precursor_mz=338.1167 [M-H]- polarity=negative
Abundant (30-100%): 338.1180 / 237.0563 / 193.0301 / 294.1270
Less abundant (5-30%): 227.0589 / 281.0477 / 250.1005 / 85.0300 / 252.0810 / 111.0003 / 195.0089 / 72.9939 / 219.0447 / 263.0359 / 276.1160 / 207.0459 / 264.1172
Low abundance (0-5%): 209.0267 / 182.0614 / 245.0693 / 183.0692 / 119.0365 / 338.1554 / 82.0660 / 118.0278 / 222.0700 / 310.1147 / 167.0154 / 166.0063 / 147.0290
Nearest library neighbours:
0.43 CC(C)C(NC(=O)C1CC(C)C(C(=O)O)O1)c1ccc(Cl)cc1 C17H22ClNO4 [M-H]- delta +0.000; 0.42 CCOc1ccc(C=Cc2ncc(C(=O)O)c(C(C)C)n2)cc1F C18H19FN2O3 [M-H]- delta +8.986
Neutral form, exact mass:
339.1237
Formula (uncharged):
C17H22ClNO4
Top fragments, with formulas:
294.1270 C16H21ClNO2-; 281.0477 C13H12ClNO4-; 252.0810 C13H15ClNO2-; 250.1005 C14H17ClNO-; 227.0589 C13H9NO3-; 111.0003 C6H4Cl-; 85.0300 C4H5O2-; 72.9939 C2HO3-
Which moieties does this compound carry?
carboxylic acid, amide, benzene ring, aryl chloride
SMILES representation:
CCC(C)C(NC(=O)C1CCC(C(=O)O)O1)c1ccc(Cl)cc1
Name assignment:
rac-(2R,5S)-5-{[1-(4-chlorophenyl)-2-methylbutyl]carbamoyl}oxolane-2-carboxylic acid
Which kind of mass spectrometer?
Bruker timsTOF Pro 2
Energy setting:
40 eV
Collision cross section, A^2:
182.0
